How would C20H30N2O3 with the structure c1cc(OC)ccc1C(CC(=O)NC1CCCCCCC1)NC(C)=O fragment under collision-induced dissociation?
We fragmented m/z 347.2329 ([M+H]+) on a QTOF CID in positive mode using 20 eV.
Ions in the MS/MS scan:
No.	peak_mz	Height
1	135.081	1000
2	126.128	134
3	111.117	101
4	288.196	66
5	178.086	31
6	347.234	23
7	220.097	20
CCS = 195.2
